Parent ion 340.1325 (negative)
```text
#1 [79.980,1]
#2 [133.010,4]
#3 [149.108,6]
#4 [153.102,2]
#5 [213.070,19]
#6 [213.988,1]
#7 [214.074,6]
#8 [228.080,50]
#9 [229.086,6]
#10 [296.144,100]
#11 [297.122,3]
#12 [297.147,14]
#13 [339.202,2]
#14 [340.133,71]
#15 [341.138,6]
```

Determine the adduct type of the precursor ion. [M-H]-. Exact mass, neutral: 341.1409. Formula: C15H23N3O4S. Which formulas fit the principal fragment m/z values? 296.144 C14H22N3O2S-; 228.080 C9H14N3O2S-; 213.070 C9H13N2O2S-. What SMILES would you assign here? Cn1cc(S(=O)(=O)N2CCCC(C(=O)O)C2)c(C2CCCC2)n1. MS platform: Bruker timsTOF Pro 2. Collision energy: 20/40/60 eV combined. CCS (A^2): 188.4.
